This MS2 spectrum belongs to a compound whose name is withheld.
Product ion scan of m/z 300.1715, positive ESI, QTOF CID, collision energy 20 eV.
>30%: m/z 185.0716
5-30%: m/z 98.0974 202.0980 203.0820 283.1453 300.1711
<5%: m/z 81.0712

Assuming [M+H]+, subtracting the adduct gives 300.1715 - 1.0073 = 299.1642 Da for the neutral.
How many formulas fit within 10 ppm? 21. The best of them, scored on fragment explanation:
C15H26NO3P -2.7 ppm, 100%
C17H21N3O2 +2.8 ppm, 100%
C16H26ClNO2 -3.3 ppm, 100%
C12H22ClN7 +5.7 ppm, 100%
Explained-intensity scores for C17H21N3O2 and C12H22ClN7 are indistinguishable; the molecular formula is C17H21N3O2 (+2.8 ppm, RDBE 9).
Candidate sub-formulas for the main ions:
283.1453 C17H19N2O2+, loss of ammonia (H3N)
203.0820 C11H11N2O2+, loss of C6H11N
202.0980 C11H12N3O+, loss of C6H10O
185.0716 C11H9N2O+, loss of C6H13NO
98.0974 C6H12N+, loss of C11H10N2O2
Interpreted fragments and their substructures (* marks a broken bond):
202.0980 *NC(=O)c1cnn(-c2ccccc2)c1C
185.0716 *C(=O)c1cnn(-c2ccccc2)c1C
98.0974 *CC1(N*)CCCC1
Best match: N-[1-(hydroxymethyl)cyclopentyl]-5-methyl-1-phenyl-1H-pyrazole-4-carboxamide (C17H21N3O2), SMILES Cc1c(C(=O)NC2(CO)CCCC2)cnn1-c1ccccc1
